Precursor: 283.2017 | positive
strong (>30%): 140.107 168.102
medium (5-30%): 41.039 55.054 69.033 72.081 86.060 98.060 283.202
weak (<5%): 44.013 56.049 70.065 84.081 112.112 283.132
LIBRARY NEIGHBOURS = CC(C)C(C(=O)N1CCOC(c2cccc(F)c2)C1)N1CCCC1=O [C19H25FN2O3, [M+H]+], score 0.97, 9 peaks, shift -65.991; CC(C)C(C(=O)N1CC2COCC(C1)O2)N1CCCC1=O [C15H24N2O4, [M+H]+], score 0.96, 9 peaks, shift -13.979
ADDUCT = [M+H]+
FORMULA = C15H26N2O3
FRAGMENTS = 168.102 C9H14NO2+; 140.107 C8H14NO+; 98.060 C5H8NO+; 86.060 C4H8NO+; 72.081 C4H10N+; 69.033 C4H5O+; 55.054 C4H7+; 41.039 C3H5+
SMILES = CC(C)C(C(=O)NC1CCC(O)CC1)N1CCCC1=O
INSTRUMENT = Orbitrap ID-X, MSn scans merged into one pseudo-MS2
COLLISION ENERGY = NCE 15/20/40/60 merged
